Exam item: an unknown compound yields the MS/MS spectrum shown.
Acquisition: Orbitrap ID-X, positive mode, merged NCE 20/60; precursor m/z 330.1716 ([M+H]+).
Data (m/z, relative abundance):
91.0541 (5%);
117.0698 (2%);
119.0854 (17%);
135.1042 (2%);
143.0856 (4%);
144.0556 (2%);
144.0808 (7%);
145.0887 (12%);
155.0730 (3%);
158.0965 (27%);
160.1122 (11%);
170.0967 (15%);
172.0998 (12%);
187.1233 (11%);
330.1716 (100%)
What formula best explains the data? C20H19N5
Which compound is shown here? Dapivirine
Proposed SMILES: Cc1cc(C)c(Nc2ccnc(Nc3ccc(C#N)cc3)n2)c(C)c1
